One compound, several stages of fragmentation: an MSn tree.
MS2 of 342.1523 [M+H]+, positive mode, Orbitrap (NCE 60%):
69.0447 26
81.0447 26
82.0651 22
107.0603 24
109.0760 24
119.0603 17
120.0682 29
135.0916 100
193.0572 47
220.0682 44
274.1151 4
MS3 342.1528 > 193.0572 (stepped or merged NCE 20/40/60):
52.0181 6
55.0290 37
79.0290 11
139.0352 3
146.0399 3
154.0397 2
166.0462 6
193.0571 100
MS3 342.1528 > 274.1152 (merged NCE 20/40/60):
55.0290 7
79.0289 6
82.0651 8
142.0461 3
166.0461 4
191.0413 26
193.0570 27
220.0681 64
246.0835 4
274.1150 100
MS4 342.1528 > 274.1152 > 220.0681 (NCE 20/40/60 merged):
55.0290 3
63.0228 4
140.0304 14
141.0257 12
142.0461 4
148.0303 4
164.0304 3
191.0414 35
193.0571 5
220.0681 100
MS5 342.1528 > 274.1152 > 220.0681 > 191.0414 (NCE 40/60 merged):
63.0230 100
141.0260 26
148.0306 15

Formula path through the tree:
C18H18F2N5+ -(C8H11N3)-> C10H7F2N2+
C18H18F2N5+ -(C3H4N2)-> C15H14F2N3+ -(C4H6)-> C11H8F2N3+ -(CH3N)-> C10H5F2N2+
{"formula": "C18H17F2N5", "smiles": "n1cc[nH]c1C1CCN(c2ccc(-c3c(F)cccc3F)nn2)CC1"}
